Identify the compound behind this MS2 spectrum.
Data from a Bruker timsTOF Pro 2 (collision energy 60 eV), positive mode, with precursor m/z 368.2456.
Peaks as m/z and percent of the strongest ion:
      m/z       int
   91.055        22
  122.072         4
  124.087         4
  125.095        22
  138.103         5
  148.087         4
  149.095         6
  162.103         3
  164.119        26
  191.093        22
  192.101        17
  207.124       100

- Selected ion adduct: [M+H]+
- exact_mass_neutral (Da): 367.2372
- Looking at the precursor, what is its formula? C21H30N5O+
- Going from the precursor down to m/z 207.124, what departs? C11H15N
- From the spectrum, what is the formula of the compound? C21H29N5O
- Which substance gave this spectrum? 3-ethyl-3-phenyl-N-[3-(propan-2-yl)-5H,6H,7H,8H-[1,2,4]triazolo[4,3-a]pyridin-6-yl]azetidine-1-carboxamide
- Best-matching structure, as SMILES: CCC1(c2ccccc2)CN(C(=O)NC2CCc3nnc(C(C)C)n3C2)C1
